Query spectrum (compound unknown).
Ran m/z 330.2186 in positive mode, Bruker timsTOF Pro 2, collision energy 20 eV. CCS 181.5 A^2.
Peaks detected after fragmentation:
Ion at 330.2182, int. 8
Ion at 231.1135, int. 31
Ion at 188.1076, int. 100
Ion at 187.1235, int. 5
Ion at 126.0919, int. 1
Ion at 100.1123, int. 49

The [M+H]+ assignment implies a neutral mass of 330.2186 - 1.0073 = 329.2113 Da.
Filtering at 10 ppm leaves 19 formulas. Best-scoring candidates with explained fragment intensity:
C10H29FN7O2P +2.7 ppm, 99%
C19H27N3O2 +3.0 ppm, 100%
C9H25F2N9O2 +4.2 ppm, 99%
Going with C19H27N3O2 here - most fragments fit it, +3.0 ppm off, RDBE 8.
Main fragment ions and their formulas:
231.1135 C13H15N2O2+, loss of C6H13N
188.1076 C12H14NO+, loss of C7H14N2O
187.1235 C12H15N2+, loss of C7H13NO2
100.1123 C6H14N+, loss of C13H14N2O2
Give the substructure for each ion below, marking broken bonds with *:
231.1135 *C(=O)NC(CN1CCCC1=O)c1ccccc1
188.1076 *C(CN1CCCC1=O)c1ccccc1
100.1123 *N1CCCC(C)C1
It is 3-methyl-N-[2-(2-oxopyrrolidin-1-yl)-1-phenylethyl]piperidine-1-carboxamide, C19H27N3O2; SMILES string C(=O)(NC(CN1CCCC1=O)c1ccccc1)N1CCCC(C)C1.
